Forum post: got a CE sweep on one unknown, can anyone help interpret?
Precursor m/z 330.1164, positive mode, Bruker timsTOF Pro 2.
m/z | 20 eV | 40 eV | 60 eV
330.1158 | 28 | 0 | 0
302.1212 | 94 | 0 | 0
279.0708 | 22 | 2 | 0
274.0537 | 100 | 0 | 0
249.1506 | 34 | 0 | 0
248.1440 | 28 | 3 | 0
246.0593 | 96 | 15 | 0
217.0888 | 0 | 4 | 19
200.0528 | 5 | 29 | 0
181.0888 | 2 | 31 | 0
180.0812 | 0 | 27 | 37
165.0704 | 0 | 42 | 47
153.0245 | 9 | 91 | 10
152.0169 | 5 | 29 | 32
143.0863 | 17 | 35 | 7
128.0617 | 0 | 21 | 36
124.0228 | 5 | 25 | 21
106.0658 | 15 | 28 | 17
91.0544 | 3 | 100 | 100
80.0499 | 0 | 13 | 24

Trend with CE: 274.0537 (C14H12NO3S+) dominant early, 91.0544 (C7H7+) dominant late.
adduct	[M+H-H2O]+
fragments	302.1212 C17H20NO2S+, 279.0708 C17H13NOS+, 274.0537 C14H12NO3S+, 246.0593 C13H12NO2S+, 200.0528 C12H10NS+, 153.0245 C7H7NOS+, 152.0169 C7H6NOS+, 124.0228 C6H6NS+
formula	C18H21NO4S
name	2-[3-(2-tert-butylbenzenesulfonamido)phenyl]acetic acid
smiles	CC(C)(C)c1ccccc1S(=O)(=O)Nc1cccc(CC(=O)O)c1
